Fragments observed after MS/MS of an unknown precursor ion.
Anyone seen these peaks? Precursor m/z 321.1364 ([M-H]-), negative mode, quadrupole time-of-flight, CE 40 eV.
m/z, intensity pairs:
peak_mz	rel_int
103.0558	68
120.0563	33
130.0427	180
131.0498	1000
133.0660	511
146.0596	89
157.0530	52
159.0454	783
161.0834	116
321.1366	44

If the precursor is [M-H]-, then M = 321.1364 + 1.0073 = 322.1437 Da.
Taking C18H18N4O2 from the 39 candidates at 10 ppm (+2.2 ppm error, RDBE 12).
MS2 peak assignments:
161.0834 C8H9N4-, loss of C10H8O2
159.0454 C10H7O2-, loss of C8H10N4
133.0660 C9H9O-, loss of C9H8N4O
131.0498 C9H7O-, loss of C9H10N4O
130.0427 C7H4N3-, loss of C11H13NO2
Each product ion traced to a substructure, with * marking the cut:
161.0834 *Nc1cnc2c(c1)c(C)nn2C
159.0454 *C(=O)C1CCc2cccc(O)c21
133.0660 *C1CCc2cccc(O)c21
131.0498 *C1CCc2cccc(O)c21
This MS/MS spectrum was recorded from Cc1nn(C)c2ncc(NC(=O)C3CCc4cccc(O)c43)cc12, which has the formula C18H18N4O2.
Stereochemistry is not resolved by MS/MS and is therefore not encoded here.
